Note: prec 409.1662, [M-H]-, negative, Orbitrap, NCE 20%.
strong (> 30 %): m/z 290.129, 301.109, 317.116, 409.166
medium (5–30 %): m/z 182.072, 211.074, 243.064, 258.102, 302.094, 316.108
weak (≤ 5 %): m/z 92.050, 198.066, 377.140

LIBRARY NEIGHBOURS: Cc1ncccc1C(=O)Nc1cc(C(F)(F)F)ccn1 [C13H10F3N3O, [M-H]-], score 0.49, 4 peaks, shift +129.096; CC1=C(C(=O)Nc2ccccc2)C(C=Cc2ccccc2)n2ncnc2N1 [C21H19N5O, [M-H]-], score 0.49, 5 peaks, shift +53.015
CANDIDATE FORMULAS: C17H26N6O4S (-0.4 ppm), C22H26ClF3N2 (-0.5 ppm), C12H27ClN10O2S (+1.7 ppm), C25H22N4O2 (-1.9 ppm); 69 CHNOPSFCl formulas within 5 ppm
FORMULA: C25H22N4O2
FRAGMENTS: 317.116 C19H15N3O2-, 316.108 C19H14N3O2-, 301.109 C18H13N4O-, 290.129 C18H16N3O-, 211.074 C12H9N3O-
NAME: 4-(2-methoxyphenyl)-2-methyl-N-phenyl-1,4-dihydropyrimido[1,2-a]benzimidazole-3-carboxamide
SMILES: COc1ccccc1C1C(C(=O)Nc2ccccc2)=C(C)Nc2nc3ccccc3n21
